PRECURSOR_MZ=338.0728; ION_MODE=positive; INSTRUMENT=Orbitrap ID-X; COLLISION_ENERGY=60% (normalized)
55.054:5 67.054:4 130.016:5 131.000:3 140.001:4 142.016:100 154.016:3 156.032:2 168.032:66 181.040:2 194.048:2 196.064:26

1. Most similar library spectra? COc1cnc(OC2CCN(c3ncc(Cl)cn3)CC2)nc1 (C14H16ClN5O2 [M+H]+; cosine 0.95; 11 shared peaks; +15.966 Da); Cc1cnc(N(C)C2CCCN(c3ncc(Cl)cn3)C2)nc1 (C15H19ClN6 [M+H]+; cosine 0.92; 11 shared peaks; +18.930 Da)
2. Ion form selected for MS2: [M+H]+
3. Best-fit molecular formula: C15H16ClN3O2S
4. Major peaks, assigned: 196.064 C9H11ClN3+, 168.032 C7H7ClN3+, 142.016 C5H5ClN3+, 130.016 C4H5ClN3+, 55.054 C4H7+
5. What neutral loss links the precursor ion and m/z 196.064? C6H6O2S
6. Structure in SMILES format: O=S(=O)(c1ccccc1)C1CCN(c2ncc(Cl)cn2)CC1
